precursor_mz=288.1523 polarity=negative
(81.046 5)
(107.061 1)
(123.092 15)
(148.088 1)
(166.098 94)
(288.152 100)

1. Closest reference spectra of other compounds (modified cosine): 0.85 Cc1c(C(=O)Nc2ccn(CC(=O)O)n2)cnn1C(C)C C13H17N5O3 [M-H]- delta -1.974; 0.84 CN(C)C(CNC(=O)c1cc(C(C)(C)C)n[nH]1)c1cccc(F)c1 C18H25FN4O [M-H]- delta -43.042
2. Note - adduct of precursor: [M-H]-
3. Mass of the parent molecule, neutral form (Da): 289.1590
4. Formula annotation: C16H20FN3O
5. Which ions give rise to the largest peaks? 166.098 C8H12N3O-; 123.092 C7H11N2-; 81.046 C4H5N2-
6. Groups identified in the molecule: amide, benzene ring, pyrazole, aryl fluoride
7. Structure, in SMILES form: CC(C)Cc1cc(C(=O)NCCc2ccc(F)cc2)[nH]n1
8. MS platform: Bruker timsTOF Pro 2
9. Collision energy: 20/40/60 eV combined
10. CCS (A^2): 177.2
